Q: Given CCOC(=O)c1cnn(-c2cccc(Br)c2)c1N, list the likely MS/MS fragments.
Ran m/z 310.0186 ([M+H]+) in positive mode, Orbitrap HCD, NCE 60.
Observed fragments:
Ion m/z     Height [%]
-----------------------
118.0524    17
119.0602    8
130.0524    72
132.0680    24
142.0524    12
145.0395    30
156.0553    5
157.0633    42
158.0473    34
159.0789    8
184.0503    9
185.0582    44
196.9707    10
208.9707    11
220.9706    5
221.9550    10
235.9815    5
237.9972    5
263.9764    100
281.9872    27
